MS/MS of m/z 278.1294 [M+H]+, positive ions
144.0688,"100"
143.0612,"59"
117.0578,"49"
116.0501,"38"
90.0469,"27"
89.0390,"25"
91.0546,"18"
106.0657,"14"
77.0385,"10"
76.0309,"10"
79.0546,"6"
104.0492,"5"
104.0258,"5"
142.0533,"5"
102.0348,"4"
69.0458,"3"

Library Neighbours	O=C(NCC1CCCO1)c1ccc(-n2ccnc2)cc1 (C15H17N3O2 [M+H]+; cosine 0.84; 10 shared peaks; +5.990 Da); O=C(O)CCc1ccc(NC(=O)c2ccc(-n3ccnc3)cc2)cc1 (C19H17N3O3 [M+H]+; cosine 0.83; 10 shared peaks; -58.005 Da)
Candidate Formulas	C17H15N3O (+2.2 ppm), C9H16F5N3O (+2.8 ppm), C7H13F2N9O (+3.6 ppm), C13H21ClFNO2 (-8.5 ppm); 18 CHNOPSFCl formulas within 10 ppm
Formula	C17H15N3O
Fragments	144.0688 C9H8N2+; 143.0612 C9H7N2+; 117.0578 C8H7N+; 116.0501 C8H6N+; 106.0657 C7H8N+; 91.0546 C7H7+; 90.0469 C7H6+; 89.0390 C7H5+
Groups	amide; benzene ring; imidazole
Smiles	Cc1ccc(NC(=O)c2ccc(-n3ccnc3)cc2)cc1
Instrument	Bruker timsTOF Pro 2
Collision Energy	60 eV
Ccs	178.5
